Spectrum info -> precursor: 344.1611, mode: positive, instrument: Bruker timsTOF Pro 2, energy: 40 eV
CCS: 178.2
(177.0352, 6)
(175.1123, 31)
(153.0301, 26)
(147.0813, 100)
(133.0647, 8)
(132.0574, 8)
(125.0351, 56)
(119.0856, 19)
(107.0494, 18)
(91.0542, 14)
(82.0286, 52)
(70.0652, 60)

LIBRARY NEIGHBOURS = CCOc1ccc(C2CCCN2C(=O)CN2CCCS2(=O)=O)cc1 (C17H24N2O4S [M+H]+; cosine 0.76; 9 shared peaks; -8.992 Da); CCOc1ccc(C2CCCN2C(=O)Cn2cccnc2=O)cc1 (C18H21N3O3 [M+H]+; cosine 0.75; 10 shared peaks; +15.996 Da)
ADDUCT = [M+H]+
NEUTRAL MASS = 343.1532
FORMULA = C18H21N3O4
FRAGMENTS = 175.1123 C12H15O+, 153.0301 C6H5N2O3+, 147.0813 C10H11O+, 125.0351 C5H5N2O2+, 119.0856 C9H11+, 107.0494 C7H7O+, 82.0286 C4H4NO+, 70.0652 C4H8N+
SMILES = c1(OCC)ccc(C2CCCN2C(=O)Cn2ccc(=O)[nH]c2=O)cc1
NAME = 1-{2-[2-(4-ethoxyphenyl)pyrrolidin-1-yl]-2-oxoethyl}-1,2,3,4-tetrahydropyrimidine-2,4-dione
